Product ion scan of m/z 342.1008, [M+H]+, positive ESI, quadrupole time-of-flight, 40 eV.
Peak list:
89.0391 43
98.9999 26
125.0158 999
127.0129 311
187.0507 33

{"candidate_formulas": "C9H18ClFN7O2P (+0.9 ppm), C18H16ClN3O2 (+1.2 ppm), C10H14F3N5O5 (-3.5 ppm), C11H20F5NOS2 (+8.4 ppm); 77 CHNOPSFCl formulas within 10 ppm", "formula": "C18H16ClN3O2", "fragments": "187.0507 C10H7N2O2+; 125.0158 C7H6Cl+; 89.0391 C7H5+", "smiles": "Cc1noc(-c2ccc(C(=O)N(C)Cc3ccc(Cl)cc3)cc2)n1"}
